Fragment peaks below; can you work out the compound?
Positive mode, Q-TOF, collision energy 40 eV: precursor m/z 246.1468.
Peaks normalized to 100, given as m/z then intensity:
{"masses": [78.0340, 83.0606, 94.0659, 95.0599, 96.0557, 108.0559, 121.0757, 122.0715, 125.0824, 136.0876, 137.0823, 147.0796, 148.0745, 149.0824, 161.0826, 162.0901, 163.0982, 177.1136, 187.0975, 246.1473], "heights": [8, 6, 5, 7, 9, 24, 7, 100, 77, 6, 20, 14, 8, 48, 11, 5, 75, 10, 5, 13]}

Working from [M+H]+: M = 246.1468 - 1.0073 = 245.1395 Da.
Of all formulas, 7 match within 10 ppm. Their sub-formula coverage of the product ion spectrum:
C8H16FN7O -2.1 ppm, 70%
C11H15N7 +2.6 ppm, 100%
C10H20ClN5 -4.9 ppm, 23%
Selected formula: C11H15N7 (error +2.6 ppm, RDBE 8).
MS2 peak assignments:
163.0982 C8H11N4+, loss of C3H5N3
149.0824 C7H9N4+, loss of C4H7N3
125.0824 C5H9N4+, loss of C6H7N3
122.0715 C6H8N3+, loss of C5H8N4
108.0559 C5H6N3+, loss of C6H10N4
Substructures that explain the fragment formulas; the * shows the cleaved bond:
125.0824 *Nc1cc(C)nc(N)n1
122.0715 *C1CCc2ncnn2C1
108.0559 *c1cc(C)nc(N)n1
It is 6-methyl-N4-{5H,6H,7H,8H-[1,2,4]triazolo[1,5-a]pyridin-6-yl}pyrimidine-2,4-diamine, C11H15N7; SMILES string Cc1cc(NC2CCc3ncnn3C2)nc(N)n1.
